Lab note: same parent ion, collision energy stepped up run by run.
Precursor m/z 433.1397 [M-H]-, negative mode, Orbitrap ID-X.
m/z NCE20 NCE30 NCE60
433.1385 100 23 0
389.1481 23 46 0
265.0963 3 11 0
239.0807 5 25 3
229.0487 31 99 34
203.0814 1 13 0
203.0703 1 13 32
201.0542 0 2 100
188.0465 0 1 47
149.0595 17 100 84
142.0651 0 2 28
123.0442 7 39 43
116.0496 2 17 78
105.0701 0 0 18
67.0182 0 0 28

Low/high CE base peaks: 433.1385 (C24H21N2O6-) / 201.0542 (C12H9O3-).
Q: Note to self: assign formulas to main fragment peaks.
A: 389.1481 C23H21N2O4-, 229.0487 C13H9O4-, 203.0814 C11H11N2O2-, 203.0703 C12H11O3-, 201.0542 C12H9O3-, 188.0465 C11H8O3-, 149.0595 C9H9O2-, 142.0651 C10H8N-
Q: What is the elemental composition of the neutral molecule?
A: C24H22N2O6
Q: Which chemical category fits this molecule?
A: Organic acids and derivatives > Carboxylic acids and derivatives
Q: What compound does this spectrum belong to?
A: (2S)-2-[2-(5-hydroxy-4,7-dimethyl-2-oxo-2H-chromen-3-yl)acetamido]-3-(1H-indol-3-yl)propanoic acid
Q: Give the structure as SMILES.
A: Cc1cc(O)c2c(C)c(CC(=O)NC(Cc3c[nH]c4ccccc34)C(=O)O)c(=O)oc2c1
